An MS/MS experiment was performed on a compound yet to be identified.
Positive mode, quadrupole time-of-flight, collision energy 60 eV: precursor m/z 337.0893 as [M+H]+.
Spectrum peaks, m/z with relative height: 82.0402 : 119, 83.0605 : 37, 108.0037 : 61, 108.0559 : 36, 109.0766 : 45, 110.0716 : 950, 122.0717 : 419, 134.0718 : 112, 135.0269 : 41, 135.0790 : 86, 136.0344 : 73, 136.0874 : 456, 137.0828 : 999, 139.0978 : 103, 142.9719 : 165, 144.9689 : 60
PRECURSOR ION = C15H18ClN4OS+
FORMULA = C15H17ClN4OS
SMILES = O=C(NCc1nnc2n1CCC2)C(C)Sc1ccc(Cl)cc1
